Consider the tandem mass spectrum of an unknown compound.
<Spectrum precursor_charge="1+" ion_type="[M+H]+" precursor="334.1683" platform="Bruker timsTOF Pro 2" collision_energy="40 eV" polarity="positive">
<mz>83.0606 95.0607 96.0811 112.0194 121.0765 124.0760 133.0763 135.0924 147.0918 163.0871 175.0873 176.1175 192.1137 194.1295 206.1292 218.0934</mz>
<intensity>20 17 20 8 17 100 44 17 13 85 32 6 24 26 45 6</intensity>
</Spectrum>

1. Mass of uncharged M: 333.1601
2. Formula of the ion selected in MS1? C16H21FN5O2+
3. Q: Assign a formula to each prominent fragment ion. 206.1292 C11H16N3O+, 192.1137 C10H14N3O+, 163.0871 C9H11N2O+, 133.0763 C8H9N2+, 124.0760 C7H10NO+, 121.0765 C7H9N2+, 96.0811 C6H10N+, 83.0606 C4H7N2+
4. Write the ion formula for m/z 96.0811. C6H10N+
5. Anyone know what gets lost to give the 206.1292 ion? C5H5FN2O
6. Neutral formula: C16H20FN5O2
7. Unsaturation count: 9
8. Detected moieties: amide, lactam, imidazole, aryl fluoride
9. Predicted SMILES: CN1C(=O)CCC(CNC(=O)c2cc(F)c[nH]2)C1c1nccn1C
